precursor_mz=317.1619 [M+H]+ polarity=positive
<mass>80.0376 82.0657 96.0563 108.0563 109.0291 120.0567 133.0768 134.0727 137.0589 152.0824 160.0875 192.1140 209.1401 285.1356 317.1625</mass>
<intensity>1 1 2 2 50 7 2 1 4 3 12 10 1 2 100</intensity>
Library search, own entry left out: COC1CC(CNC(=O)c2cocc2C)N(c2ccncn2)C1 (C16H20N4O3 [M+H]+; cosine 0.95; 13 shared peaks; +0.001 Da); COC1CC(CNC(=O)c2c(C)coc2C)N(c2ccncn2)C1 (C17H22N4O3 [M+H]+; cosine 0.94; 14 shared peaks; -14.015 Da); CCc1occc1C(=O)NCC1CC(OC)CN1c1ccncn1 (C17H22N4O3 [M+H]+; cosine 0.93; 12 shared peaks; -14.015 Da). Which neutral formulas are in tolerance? C16H20N4O3 (+3.4 ppm), C12H25FO8 (+4.0 ppm), C15H24O7 (+7.7 ppm); 35 CHNOPSFCl formulas within 10 ppm. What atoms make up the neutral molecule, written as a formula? C16H20N4O3. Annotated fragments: 192.1140 C10H14N3O+; 160.0875 C9H10N3+; 109.0291 C6H5O2+. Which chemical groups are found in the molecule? amide, methoxy, pyrrolidine, furan, pyrimidine. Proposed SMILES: COC1CC(CNC(=O)c2ccoc2C)N(c2ccncn2)C1. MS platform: Bruker timsTOF Pro 2. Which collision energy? stepped 20/40/60 eV. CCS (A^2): 176.2.
